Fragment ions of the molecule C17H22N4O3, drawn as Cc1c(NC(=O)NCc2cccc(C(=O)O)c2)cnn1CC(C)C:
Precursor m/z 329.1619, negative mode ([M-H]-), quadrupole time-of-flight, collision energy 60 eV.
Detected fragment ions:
INTENSE (> 30 %): 95.0485 96.0562
MODERATE (5–30 %): 78.0420 121.0306 122.0342 135.0777 135.0916
FAINT (≤ 5 %): 77.0380 123.0921
CCS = 194.8
